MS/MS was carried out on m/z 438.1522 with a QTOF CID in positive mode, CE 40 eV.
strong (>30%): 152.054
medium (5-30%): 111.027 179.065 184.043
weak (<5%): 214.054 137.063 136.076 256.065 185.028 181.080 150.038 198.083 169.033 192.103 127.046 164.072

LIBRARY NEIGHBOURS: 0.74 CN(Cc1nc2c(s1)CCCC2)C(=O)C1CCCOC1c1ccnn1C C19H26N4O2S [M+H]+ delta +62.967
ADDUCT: [M+H]+
NEUTRAL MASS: 437.1443
CANDIDATE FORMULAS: C12H27Cl2F2N9S (-1.4 ppm), C20H27N3O4S2 (+1.4 ppm), C21H25F2N3OS2 (+9.6 ppm); 198 CHNOPSFCl formulas within 10 ppm
FORMULA: C20H27N3O4S2
FRAGMENTS: 179.065 C9H11N2S+; 152.054 C8H10NS+; 111.027 C6H7S+
SMILES: CCC(=O)NCc1cc(S(=O)(=O)N(C)C2CCCc3nc(C)sc32)ccc1OC
